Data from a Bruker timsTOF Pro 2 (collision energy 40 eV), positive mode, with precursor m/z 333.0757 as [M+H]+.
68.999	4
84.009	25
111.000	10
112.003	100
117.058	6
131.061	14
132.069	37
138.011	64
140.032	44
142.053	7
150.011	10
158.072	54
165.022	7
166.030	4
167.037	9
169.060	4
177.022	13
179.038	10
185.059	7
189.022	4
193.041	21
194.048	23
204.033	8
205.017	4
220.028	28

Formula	C15H13ClN4O3
Fragments	220.028 C10H7ClN3O+, 158.072 C9H8N3+, 140.032 C6H6NO3+, 112.003 C4H2NO3+, 84.009 C3H2NO2+
Smiles	O=C(Nc1cnn(-c2ccccc2Cl)c1)c1cc(OCC)no1
Name	N-[1-(2-chlorophenyl)-1H-pyrazol-4-yl]-3-ethoxy-1,2-oxazole-5-carboxamide
